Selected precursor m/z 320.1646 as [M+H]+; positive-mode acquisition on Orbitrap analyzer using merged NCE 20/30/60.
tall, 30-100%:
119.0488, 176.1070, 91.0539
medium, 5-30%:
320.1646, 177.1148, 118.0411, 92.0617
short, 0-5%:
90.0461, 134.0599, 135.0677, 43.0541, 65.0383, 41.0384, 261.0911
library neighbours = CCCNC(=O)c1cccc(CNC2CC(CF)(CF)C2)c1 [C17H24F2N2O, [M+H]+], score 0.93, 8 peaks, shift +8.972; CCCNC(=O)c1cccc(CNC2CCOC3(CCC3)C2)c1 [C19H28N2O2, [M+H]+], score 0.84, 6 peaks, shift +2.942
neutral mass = 319.1572
formula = C21H21NO2
fragments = 177.1148 C11H15NO+, 176.1070 C11H14NO+, 119.0488 C8H7O+, 118.0411 C8H6O+, 91.0539 C7H7+
diagnostic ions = 91.0539 = benzyl/tropylium
smiles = CCCNC(=O)c1cccc(COc2ccc3ccccc3c2)c1
